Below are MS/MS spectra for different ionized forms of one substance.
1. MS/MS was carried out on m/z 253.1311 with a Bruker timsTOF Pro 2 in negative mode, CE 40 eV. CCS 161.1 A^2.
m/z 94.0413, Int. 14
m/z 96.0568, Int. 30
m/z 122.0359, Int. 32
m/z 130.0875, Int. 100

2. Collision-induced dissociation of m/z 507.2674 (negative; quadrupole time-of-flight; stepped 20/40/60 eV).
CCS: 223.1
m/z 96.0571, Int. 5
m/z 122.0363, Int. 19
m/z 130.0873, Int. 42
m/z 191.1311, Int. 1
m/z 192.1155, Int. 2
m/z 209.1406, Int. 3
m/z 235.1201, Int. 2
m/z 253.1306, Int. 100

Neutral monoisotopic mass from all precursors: 254.1384 from 253.1311 as [M-H]-, 254.1373 from 507.2674 as [2M-H]-.
Molecular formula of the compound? C11H18N4O3
What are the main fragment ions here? from the [M-H]- precursor, 130.0875 C6H12NO2-; 122.0359 C5H4N3O-; 96.0568 C4H6N3-; 94.0413 C4H4N3-
Structure, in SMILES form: Cc1n[nH]c(CC(=O)NC(CC(C)C)C(=O)O)n1
